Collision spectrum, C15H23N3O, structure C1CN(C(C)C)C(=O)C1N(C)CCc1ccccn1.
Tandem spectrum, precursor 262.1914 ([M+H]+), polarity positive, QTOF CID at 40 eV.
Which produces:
BEGIN PEAKS
1) 70.0655 [0.32] C4H8N+
2) 72.0809 [1.00] C4H10N+
3) 84.0444 [0.19] C4H6NO+
4) 98.0949 [0.02] C6H12N+
5) 99.0918 [0.03] C5H11N2+
6) 106.0651 [0.10] C7H8N+
7) 126.0909 [0.05] C7H12NO+
8) 141.1384 [0.46] C8H17N2+
9) 169.1339 [0.78] C9H17N2O+
END PEAKS
CCS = 159.6
